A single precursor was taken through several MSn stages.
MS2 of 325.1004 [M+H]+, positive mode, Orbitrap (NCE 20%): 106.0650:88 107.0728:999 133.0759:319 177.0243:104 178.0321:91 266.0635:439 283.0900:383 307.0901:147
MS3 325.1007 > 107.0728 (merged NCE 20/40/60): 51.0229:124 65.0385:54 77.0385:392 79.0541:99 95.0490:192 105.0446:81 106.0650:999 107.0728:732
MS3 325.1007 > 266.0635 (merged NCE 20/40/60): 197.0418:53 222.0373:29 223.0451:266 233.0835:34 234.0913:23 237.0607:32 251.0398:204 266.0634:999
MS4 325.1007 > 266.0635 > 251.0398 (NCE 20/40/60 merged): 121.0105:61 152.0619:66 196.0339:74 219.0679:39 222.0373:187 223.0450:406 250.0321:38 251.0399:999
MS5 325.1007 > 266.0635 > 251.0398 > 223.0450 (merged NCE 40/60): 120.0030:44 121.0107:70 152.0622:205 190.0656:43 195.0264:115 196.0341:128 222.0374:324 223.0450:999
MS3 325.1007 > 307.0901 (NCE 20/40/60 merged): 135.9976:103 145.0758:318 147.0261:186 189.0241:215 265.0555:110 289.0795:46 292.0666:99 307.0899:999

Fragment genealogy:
C18H17N2O2S+ -(C11H8NO2S)-> C7H9N+
C18H17N2O2S+ -(C2H5NO)-> C16H12NOS+ -(CH3)-> C15H9NOS+ -(CO)-> C14H9NS+
C18H17N2O2S+ -(H2O)-> C18H15N2OS+
{"formula": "C18H16N2O2S", "smiles": "CC(=O)Oc1c(C=NN(C)c2ccccc2)sc2ccccc12"}
